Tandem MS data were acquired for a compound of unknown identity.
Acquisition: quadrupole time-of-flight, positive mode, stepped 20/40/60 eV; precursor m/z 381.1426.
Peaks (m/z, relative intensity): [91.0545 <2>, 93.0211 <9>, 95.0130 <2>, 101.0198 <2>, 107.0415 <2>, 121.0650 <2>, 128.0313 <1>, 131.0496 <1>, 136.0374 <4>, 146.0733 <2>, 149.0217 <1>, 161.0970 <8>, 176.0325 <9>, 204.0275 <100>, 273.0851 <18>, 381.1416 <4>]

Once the [M+H]+ adduct is accounted for, M = 381.1426 - 1.0073 = 380.1353 Da.
Of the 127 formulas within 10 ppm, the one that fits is C19H19F3N2O3 (+1.4 ppm, RDBE 10).
Main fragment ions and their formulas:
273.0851 C12H12F3N2O2+, loss of C7H8O
204.0275 C8H5F3NO2+, loss of C11H15NO
176.0325 C7H5F3NO+, loss of C12H15NO2
93.0211 C5H3NO+, loss of C14H17F3NO2
Likely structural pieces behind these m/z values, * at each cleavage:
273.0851 *C1CCCN1C(=O)c1ccc(OCC(F)(F)F)nc1
204.0275 *C(=O)c1ccc(OCC(F)(F)F)nc1
176.0325 *c1ccc(OCC(F)(F)F)nc1
93.0211 *Oc1ccc(*)cn1
Confirmed: c1cc(OC)ccc1C1CCCN1C(=O)c1ccc(OCC(F)(F)F)nc1 (C19H19F3N2O3).
